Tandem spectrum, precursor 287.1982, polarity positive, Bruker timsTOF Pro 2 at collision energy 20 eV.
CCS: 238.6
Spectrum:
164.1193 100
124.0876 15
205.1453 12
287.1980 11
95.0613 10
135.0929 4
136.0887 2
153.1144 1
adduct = [M+H]+
formula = C15H22N6
groups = tertiary amine, pyrrolidine, pyrazole
smiles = Cc1nnc(CN2CCCC2c2cnn(C)c2)n1C1CC1
